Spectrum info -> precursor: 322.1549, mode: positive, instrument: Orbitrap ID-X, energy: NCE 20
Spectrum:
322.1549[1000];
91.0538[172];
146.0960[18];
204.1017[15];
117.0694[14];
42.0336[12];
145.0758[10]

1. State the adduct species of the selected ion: [M+H]+
2. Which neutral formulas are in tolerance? C19H19N3O2 (-0.3 ppm), C11H21ClFN7O (-1.2 ppm), C14H20ClN7 (+2.3 ppm); 17 CHNOPSFCl formulas within 5 ppm
3. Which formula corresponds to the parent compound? C19H19N3O2
4. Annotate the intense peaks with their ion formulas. 91.0538 C7H7+
5. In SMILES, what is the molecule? O=C(COCc1ccccc1)N1CC(n2cnc3ccccc32)C1
